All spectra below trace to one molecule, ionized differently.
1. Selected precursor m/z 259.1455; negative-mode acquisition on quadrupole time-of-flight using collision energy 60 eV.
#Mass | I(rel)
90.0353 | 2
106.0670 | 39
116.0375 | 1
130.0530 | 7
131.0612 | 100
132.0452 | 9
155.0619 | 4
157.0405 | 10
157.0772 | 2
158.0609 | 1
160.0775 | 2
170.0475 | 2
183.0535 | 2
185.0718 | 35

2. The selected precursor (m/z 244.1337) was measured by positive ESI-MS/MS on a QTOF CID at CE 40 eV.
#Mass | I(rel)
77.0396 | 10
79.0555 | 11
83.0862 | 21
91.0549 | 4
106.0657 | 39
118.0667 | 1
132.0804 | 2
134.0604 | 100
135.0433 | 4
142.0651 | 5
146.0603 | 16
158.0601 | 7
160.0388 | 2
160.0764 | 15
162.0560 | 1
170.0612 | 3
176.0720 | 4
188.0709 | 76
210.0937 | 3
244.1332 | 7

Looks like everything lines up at 260.1528 from 259.1455 as [M-H]-, 260.1530 from 244.1337 as [M+H-NH3]+ neutral.
1. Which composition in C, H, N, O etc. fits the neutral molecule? C15H20N2O2
2. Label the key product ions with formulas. from the [M+H-NH3]+ precursor, 188.0709 C11H10NO2+; 146.0603 C9H8NO+; 134.0604 C8H8NO+; 106.0657 C7H8N+; 83.0862 C6H11+
3. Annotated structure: Cc1cccc(NC(=O)C2CC(C)(C)C2)c1C(N)=O
4. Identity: 2-(3,3-dimethylcyclobutaneamido)-6-methylbenzamide
